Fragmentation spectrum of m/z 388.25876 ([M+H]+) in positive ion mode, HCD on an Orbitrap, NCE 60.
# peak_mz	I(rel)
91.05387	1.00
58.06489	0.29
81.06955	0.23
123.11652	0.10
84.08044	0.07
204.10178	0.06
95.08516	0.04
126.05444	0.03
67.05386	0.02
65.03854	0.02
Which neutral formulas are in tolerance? C17H34ClN7O (+0.4 ppm), C16H34N7O2P (+0.8 ppm), C22H33N3O3 (-1.8 ppm), C14H35ClFN7O2 (-2.6 ppm), C15H33N9OS (-3.6 ppm); 16 CHNOPSFCl formulas within 5 ppm. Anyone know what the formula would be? C22H33N3O3. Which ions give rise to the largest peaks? 204.10178 C12H14NO2+; 123.11652 C9H15+; 95.08516 C7H11+; 91.05387 C7H7+; 84.08044 C5H10N+; 81.06955 C6H9+; 58.06489 C3H8N+. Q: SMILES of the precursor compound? CC1(C)CC(NC(=O)C2C(C)OCC(=O)N2Cc2ccccc2)CC(C)(C)N1.
